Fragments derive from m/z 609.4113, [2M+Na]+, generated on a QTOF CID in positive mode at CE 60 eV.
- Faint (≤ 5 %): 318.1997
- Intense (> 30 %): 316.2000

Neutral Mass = 293.2103
Formula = C16H27N3O2
Fragments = 316.2000 C16H27N3NaO2+
